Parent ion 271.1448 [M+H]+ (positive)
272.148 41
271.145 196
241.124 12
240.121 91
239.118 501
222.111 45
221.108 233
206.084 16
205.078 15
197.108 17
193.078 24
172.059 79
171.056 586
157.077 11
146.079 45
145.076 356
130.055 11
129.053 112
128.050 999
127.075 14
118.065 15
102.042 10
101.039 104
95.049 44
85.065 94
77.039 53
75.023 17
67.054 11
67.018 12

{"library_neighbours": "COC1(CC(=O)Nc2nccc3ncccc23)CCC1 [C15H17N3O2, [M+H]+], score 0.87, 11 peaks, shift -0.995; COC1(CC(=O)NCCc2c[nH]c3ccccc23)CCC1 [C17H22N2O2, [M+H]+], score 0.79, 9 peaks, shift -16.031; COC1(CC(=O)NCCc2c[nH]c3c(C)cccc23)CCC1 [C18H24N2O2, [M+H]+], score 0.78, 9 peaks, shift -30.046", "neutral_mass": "270.1368", "candidate_formulas": "C13H19FN2O3 (-1.7 ppm), C16H18N2O2 (+2.6 ppm), C8H23ClN6S (-6.7 ppm); 19 CHNOPSFCl formulas within 10 ppm", "formula": "C16H18N2O2", "groups": "amide; methoxy; benzene ring; pyridine", "smiles": "c1ccc2cc(NC(=O)CC3(OC)CCC3)ncc2c1", "instrument": "Bruker timsTOF Pro 2", "collision_energy": "stepped 20/40/60 eV", "ccs": "163.2"}
